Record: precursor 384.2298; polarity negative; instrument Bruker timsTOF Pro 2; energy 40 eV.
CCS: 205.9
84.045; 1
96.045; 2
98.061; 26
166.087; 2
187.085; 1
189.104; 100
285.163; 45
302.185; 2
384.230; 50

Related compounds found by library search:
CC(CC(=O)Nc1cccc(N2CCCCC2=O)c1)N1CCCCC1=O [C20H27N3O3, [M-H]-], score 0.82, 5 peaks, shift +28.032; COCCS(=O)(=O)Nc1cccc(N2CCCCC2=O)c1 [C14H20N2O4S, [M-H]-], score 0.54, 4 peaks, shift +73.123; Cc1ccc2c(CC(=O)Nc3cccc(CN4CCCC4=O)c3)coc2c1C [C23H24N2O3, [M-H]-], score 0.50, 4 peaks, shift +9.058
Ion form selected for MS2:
[M-H]-
Enter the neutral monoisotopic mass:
385.2365
Deduce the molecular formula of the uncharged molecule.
C22H31N3O3
Does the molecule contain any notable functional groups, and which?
amide, lactam, benzene ring
Translate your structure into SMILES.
C1CCCN(C(CC(C)C)C(=O)Nc2cccc(CN3CCCC3=O)c2)C1=O
Name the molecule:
4-methyl-2-(2-oxopiperidin-1-yl)-N-{3-[(2-oxopyrrolidin-1-yl)methyl]phenyl}pentanamide
